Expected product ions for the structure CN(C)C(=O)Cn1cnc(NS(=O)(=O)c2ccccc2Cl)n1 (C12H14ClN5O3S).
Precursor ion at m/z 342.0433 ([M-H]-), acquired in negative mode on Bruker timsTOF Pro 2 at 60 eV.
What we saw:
221.014	999
174.962	232
254.973	203
192.019	125
214.971	124
174.966	88
214.969	83
254.982	72
156.047	50
98.930	49
103.039	43
117.046	43
CCS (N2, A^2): 173.5
